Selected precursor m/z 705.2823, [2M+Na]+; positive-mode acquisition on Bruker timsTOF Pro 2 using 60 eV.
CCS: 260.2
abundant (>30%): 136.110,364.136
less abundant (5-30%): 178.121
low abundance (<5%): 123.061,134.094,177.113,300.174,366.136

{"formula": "C17H24FNO3S", "smiles": "CC1CCCC(C)N1C(=O)CS(=O)(=O)C(C)c1cccc(F)c1"}
